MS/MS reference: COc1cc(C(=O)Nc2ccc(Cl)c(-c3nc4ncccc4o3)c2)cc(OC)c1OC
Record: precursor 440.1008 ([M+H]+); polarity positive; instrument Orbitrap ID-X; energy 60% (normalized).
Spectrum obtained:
Mz 79.0538 Int 81 / Mz 109.0643 Int 69 "C7H9O+" / Mz 124.0515 Int 67 / Mz 135.0435 Int 247 "C8H7O2+" / Mz 138.0670 Int 112 / Mz 139.0386 Int 115 / Mz 139.0750 Int 124 "C8H11O2+" / Mz 151.0383 Int 67 "C8H7O3+" / Mz 152.0463 Int 187 / Mz 154.0619 Int 585 / Mz 163.0386 Int 194 "C9H7O3+" / Mz 167.0700 Int 86 "C9H11O3+" / Mz 171.0647 Int 92 / Mz 181.0491 Int 1000 "C9H9O4+" / Mz 195.0648 Int 702 "C10H11O4+" / Mz 245.0353 Int 95 / Mz 259.0508 Int 73 / Mz 272.0221 Int 277 "C13H7ClN3O2+" / Mz 382.0587 Int 105 "C19H13ClN3O4+" / Mz 424.0694 Int 132 "C21H15ClN3O5+"
